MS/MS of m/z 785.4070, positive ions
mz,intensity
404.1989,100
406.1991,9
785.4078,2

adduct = [2M+Na]+
neutral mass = 381.2086
formula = C19H31N3O3S
instrument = Bruker timsTOF Pro 2
collision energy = 20 eV
ccs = 274.6
